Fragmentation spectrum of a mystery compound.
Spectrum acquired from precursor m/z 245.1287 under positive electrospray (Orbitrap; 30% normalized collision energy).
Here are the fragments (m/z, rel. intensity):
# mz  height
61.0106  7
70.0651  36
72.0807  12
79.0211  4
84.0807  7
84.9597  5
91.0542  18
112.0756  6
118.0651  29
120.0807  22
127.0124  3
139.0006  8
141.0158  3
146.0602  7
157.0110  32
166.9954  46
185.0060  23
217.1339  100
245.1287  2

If [M+H-H2O]+ is correct, the neutral compound is 245.1287 + 17.0033 = 262.1320 Da.
For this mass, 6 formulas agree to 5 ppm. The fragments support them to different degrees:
C14H18N2O3 +0.9 ppm, 64%
C11H19FN2O4 -3.4 ppm, 55%
C8H19N6O2P +4.9 ppm, 37%
Fragment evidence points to C14H18N2O3; deviation +0.9 ppm, 7 rings plus double bonds.
Fragment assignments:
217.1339 C13H17N2O+, loss of carbon monoxide (CO)
120.0807 C8H10N+, loss of C6H7NO2
118.0651 C8H8N+, loss of C6H9NO2
91.0542 C7H7+, loss of C7H10N2O2; benzyl/tropylium
70.0651 C4H8N+, loss of C10H9NO2; pyrrolinium (proline/pyrrolidine immonium)
These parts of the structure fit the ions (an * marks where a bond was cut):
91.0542 *C(*)c1ccccc1
70.0651 *N1CCCC1
So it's O=C(NCC(=O)N1CCCC1)C(O)c1ccccc1, which fits C14H18N2O3.
